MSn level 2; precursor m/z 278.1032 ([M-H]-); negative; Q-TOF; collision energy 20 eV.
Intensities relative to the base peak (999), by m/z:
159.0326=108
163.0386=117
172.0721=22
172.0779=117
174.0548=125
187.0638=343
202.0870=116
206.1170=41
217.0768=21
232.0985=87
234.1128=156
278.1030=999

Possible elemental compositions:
C14H17NO5 (-0.7 ppm), C15H21NS2 (-3.8 ppm), C9H18ClF4N3 (-7.4 ppm); 20 CHNOPSFCl formulas within 10 ppm
Composition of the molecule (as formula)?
C14H17NO5
Identify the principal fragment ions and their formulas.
234.1128 C13H16NO3-, 187.0638 C11H9NO2-, 174.0548 C10H8NO2-
Molecular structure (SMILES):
COc1ccc(C(=O)N2CCCC2C(=O)O)c(OC)c1
Q: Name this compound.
1-(2,4-dimethoxybenzoyl)pyrrolidine-2-carboxylic acid
